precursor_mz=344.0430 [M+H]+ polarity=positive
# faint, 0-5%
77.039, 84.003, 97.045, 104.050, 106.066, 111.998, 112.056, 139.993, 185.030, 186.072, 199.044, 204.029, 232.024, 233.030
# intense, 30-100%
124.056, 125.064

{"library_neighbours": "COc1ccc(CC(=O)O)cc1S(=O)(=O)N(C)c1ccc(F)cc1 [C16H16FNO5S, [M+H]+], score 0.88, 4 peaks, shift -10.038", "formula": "C14H14FNO4S2", "diagnostic_ions": "77.039 = phenyl", "groups": "ester, methoxy, aniline nitrogen, sulfonamide, benzene ring, thiophene, aryl fluoride", "smiles": "COC(=O)c1scc(C)c1S(=O)(=O)Nc1ccc(C)cc1F", "name": "methyl 3-[(2-fluoro-4-methylphenyl)sulfamoyl]-4-methylthiophene-2-carboxylate", "instrument": "Bruker timsTOF Pro 2", "collision_energy": "60 eV", "ccs": "180.7"}
